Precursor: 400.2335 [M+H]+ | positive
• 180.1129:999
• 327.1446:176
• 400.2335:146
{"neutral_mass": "399.2270", "formula": "C21H29N5O3", "fragments": "327.1446 C17H19N4O3+; 180.1129 C9H14N3O+", "rdbe": "10", "smiles": "Cc1noc(C2CCN(CC(=O)Nc3ccccc3C(=O)NCC(C)C)CC2)n1", "instrument": "Orbitrap ID-X", "collision_energy": "NCE 20"}
